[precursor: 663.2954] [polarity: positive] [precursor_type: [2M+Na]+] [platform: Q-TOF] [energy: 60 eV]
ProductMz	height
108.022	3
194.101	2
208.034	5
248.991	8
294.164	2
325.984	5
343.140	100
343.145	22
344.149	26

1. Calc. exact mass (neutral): 320.1525
2. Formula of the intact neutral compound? C20H20N2O2
